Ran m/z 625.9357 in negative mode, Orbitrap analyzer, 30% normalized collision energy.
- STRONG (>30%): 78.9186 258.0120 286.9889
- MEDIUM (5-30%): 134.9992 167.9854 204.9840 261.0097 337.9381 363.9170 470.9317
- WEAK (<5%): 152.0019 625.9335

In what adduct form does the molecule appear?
[M-H]-
Determine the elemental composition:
C24H17BrCl2FN3O5S
Substructures:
amide, nitrile, sulfonamide, benzene ring, aryl fluoride, aryl chloride, aryl bromide
Suggested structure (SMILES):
CCC(=O)NS(=O)(=O)c1ccc(NC(=O)Cc2ccc(Br)c(Oc3cc(Cl)cc(C#N)c3)c2F)c(Cl)c1
What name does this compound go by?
Elsulfavirine
